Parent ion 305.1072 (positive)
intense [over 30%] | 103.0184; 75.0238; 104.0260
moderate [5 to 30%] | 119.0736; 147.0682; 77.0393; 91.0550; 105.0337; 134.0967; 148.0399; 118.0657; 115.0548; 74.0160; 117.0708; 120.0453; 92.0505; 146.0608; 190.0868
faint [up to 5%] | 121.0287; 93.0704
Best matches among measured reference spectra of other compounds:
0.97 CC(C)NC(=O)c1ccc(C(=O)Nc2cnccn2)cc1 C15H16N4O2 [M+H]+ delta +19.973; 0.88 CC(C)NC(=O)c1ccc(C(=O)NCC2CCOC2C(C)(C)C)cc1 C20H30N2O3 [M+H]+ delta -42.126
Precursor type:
[M+H]+
Determine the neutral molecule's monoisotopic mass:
304.0994
Assigned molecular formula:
C14H16N4O2S
Note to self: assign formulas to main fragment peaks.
119.0736 C8H9N+; 103.0184 C7H3O+; 75.0238 C6H3+
Are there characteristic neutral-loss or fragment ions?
105.0337 = benzoyl; 77.0393 = phenyl
In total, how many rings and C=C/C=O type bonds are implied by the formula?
9
Structure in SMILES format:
Cc1nsc(NC(=O)c2ccc(C(=O)NC(C)C)cc2)n1
Instrument:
Bruker timsTOF Pro 2
Collision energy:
60 eV
Collision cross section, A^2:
180.3
